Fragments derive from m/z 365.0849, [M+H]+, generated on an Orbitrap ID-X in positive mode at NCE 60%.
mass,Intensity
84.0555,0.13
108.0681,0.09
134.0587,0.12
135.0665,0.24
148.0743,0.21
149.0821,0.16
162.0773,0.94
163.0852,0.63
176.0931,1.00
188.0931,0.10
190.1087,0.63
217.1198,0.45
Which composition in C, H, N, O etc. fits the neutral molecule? C14H16N6O2S2. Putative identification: 1-{3-METHYL-[1,2,4]TRIAZOLO[4,3-B]PYRIDAZIN-7-YL}-4-(THIOPHENE-2-SULFONYL)PIPERAZINE. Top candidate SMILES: Cc1nnc2cc(N3CCN(S(=O)(=O)c4cccs4)CC3)cnn12.
